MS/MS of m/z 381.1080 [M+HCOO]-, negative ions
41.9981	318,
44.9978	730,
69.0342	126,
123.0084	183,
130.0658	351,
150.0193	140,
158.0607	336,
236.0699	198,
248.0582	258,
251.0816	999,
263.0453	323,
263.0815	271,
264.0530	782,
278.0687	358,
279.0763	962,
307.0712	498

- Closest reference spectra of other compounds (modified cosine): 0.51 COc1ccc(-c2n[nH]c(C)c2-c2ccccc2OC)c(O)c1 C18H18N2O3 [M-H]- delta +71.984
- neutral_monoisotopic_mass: 336.1110
- Molecular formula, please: C19H16N2O4
- Fragment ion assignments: 307.0712 C17H11N2O4-; 279.0763 C16H11N2O3-; 263.0815 C16H11N2O2-; 263.0453 C15H7N2O3-; 251.0816 C15H11N2O2-; 158.0607 C10H8NO-; 130.0658 C9H8N-; 41.9981 CNO-
- Name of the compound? CeMMEC1
- What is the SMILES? Cn1cc(C(=O)Nc2ccc3c(c2)OCCO3)c2ccccc2c1=O
- Instrument: Orbitrap ID-X
- Which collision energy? NCE 60
